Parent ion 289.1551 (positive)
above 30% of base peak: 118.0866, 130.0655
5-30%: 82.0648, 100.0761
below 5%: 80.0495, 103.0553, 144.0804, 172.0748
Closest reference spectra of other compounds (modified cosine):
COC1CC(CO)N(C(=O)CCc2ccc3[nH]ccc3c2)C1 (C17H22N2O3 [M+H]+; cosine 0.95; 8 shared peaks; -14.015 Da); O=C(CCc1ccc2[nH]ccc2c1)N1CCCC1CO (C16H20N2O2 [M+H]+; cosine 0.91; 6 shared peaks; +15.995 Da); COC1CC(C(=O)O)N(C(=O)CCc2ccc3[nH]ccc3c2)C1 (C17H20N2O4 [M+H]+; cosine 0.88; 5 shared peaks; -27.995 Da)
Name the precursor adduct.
[M+H]+
What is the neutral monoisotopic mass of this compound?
288.1474
MolecularFormula:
C16H20N2O3
Top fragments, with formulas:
144.0804 C10H10N+, 130.0655 C9H8N+, 118.0866 C5H12NO2+, 100.0761 C5H10NO+, 82.0648 C5H8N+
How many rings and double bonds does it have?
8
Propose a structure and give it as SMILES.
O=C(CCc1ccc2[nH]ccc2c1)N1CC(O)CC1CO
Compound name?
1-[(2S,4S)-4-hydroxy-2-(hydroxymethyl)pyrrolidin-1-yl]-3-(1H-indol-5-yl)propan-1-one
Instrument:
Bruker timsTOF Pro 2
Collision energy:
40 eV
Collision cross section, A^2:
160.8
